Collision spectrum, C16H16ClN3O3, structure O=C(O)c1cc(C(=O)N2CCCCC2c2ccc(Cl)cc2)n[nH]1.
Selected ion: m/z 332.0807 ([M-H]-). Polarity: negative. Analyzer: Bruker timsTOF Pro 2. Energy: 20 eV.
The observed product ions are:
218.0738 | 36
219.0331 | 23
220.0539 | 21 (C12H11ClNO-)
247.0647 | 82
261.0798 | 812
271.0629 | 23 (C15H12ClN2O-)
288.0907 | 999 (C15H15ClN3O-)
332.0809 | 299 (C16H15ClN3O3-)
CCS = 180.9
